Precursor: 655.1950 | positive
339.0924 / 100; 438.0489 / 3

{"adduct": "[2M+Na]+", "formula": "C14H15F3N2O3", "instrument": "Bruker timsTOF Pro 2", "collision_energy": "stepped 20/40/60 eV", "ccs": "228.0"}
